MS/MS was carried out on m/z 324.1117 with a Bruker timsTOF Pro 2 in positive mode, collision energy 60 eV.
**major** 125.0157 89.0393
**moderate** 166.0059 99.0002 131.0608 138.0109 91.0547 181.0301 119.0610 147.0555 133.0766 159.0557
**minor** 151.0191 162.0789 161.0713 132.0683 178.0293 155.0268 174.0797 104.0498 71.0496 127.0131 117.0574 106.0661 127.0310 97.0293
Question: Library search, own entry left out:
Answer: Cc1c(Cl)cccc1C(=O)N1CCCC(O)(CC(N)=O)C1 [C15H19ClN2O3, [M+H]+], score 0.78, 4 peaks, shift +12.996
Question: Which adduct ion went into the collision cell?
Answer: [M+H]+
Question: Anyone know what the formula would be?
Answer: C15H18ClN3O3
Question: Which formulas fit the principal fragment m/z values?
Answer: 125.0157 C7H6Cl+; 119.0610 C7H7N2+; 99.0002 C5H4Cl+; 91.0547 C7H7+; 89.0393 C7H5+
Question: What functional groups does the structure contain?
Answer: methoxy, primary amine, benzene ring, aryl chloride
Question: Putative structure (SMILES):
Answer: COc1ccc(Cl)cc1Cc1noc(C2OCCC2CN)n1
Question: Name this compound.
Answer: 1-[(2S,3S)-2-{3-[(5-chloro-2-methoxyphenyl)methyl]-1,2,4-oxadiazol-5-yl}oxolan-3-yl]methanamine
